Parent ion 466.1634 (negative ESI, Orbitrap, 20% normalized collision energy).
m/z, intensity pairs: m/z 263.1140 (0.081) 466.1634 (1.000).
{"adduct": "[M-H]-", "formula": "C24H26ClN5O3", "smiles": "C(CCCCCNC(=O)c1cnc(N(c2ccccc2)c2ccccc2Cl)nc1)C(=O)NO", "name": "Citarinostat"}
